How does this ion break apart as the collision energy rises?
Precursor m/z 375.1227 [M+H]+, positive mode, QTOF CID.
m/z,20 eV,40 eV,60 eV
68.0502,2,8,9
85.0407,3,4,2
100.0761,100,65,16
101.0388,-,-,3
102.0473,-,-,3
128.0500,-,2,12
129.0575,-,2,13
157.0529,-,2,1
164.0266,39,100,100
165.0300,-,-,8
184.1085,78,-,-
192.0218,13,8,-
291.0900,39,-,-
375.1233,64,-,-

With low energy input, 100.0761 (C5H10NO+) is the prominent product ion; with high energy input, 164.0266 (C9H7ClN+) is.
formula	C18H19ClN4O3
smiles	COC1CC(c2nnc(C)o2)N(C(=O)Cc2c[nH]c3ccc(Cl)cc23)C1
